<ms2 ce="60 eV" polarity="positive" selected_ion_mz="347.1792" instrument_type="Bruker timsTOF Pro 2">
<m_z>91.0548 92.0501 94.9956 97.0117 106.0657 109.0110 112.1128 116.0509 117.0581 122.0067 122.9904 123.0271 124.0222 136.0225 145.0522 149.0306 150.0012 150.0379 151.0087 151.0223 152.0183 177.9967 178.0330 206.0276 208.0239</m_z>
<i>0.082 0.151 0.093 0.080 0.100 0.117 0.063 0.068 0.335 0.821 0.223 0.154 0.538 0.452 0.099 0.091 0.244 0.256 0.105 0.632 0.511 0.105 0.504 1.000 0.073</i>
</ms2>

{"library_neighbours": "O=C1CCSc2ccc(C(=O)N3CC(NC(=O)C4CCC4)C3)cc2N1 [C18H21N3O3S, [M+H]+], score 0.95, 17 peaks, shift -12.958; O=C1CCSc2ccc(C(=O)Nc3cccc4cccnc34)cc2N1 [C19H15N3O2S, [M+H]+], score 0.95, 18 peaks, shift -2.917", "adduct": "[M+H]+", "formula": "C19H26N2O2S", "precursor_ion": "C19H27N2O2S+", "fragments": "206.0276 C10H8NO2S+; 151.0223 C8H7OS+; 122.0067 C6H4NS+", "smiles": "CCCC1CCCN(C(=O)c2ccc3c(c2)NC(=O)CCS3)CC1"}
